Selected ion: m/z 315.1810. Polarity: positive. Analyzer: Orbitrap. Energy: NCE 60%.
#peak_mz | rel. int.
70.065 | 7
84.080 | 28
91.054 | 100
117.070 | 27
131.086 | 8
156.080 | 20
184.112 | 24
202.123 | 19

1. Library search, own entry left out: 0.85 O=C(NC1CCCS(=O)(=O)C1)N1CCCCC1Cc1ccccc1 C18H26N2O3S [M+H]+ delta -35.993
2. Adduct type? [M+H]+
3. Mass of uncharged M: 314.1743
4. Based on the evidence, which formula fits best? C17H22N4O2
5. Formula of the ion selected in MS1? C17H23N4O2+
6. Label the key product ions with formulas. 184.112 C13H14N+; 156.080 C11H10N+; 117.070 C9H9+; 91.054 C7H7+; 84.080 C5H10N+
7. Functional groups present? urea; benzene ring; piperidine
8. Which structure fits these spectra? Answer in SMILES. Cc1noc(CNC(=O)N2CCCCC2Cc2ccccc2)n1
